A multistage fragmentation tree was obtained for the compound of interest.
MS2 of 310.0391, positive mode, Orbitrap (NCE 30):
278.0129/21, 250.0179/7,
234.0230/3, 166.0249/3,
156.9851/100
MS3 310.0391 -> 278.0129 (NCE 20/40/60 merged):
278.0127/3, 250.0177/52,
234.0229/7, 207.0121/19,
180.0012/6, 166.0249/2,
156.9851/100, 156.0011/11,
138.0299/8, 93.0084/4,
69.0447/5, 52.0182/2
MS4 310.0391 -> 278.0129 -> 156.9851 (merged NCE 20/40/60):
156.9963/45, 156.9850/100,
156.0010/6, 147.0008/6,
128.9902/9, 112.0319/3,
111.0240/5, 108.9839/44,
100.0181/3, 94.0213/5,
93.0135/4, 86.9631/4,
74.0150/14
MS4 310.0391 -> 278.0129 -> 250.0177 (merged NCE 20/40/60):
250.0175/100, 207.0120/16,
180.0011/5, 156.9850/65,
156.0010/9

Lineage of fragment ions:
C13H10ClFN3O3+ -(CH4O)-> C12H6ClFN3O2+ -(C5H3N3O)-> C7H3ClFO+
C13H10ClFN3O3+ -(CH4O)-> C12H6ClFN3O2+ -(CO)-> C11H6ClFN3O+
ADDUCT	[M+H]+
FORMULA	C13H9ClFN3O3
SMILES	COC(=O)c1nccnc1NC(=O)c1cc(Cl)ccc1F
